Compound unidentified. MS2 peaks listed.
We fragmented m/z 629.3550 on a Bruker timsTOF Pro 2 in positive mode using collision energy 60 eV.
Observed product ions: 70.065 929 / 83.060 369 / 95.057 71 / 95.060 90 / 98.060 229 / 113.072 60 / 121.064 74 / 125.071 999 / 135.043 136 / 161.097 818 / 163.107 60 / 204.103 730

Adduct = [2M+H]+
Formula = C17H22N4O2
Smiles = COc1ccc(C2CCCN2C(=O)NCc2c[nH]nc2C)cc1
